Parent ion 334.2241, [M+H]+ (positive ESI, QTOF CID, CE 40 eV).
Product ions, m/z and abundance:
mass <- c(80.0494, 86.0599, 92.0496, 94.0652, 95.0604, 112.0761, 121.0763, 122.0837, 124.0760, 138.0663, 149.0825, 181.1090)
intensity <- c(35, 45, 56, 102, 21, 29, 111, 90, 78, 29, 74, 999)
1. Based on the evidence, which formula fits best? C17H27N5O2
2. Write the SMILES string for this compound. COC1CN(CC(=O)N(C2CCCC2)C2CC2)CC1c1c[nH]nn1
